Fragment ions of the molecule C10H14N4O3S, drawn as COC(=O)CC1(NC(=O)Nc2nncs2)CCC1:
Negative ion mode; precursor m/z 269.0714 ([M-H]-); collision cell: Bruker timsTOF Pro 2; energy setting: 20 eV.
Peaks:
high [over 30%]: 143.0031 [C3H3N4OS-] 99.9977 [C2H2N3S-]
mid [5 to 30%]: 269.0714 [C10H13N4O3S-] 210.0890 84.0204
low [up to 5%]: 237.0438 [C9H9N4O2S-] 194.0395 [C8H8N3OS-]
